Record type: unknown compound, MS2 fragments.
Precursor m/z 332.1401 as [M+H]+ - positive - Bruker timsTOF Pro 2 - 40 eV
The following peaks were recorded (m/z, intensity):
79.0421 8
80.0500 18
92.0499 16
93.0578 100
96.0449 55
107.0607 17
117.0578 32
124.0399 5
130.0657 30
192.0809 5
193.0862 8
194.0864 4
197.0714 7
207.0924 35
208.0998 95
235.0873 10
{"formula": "C20H17N3O2", "smiles": "O=C(Cc1cc(C)on1)N(Cc1ccncc1)c1cccc(C#C)c1"}
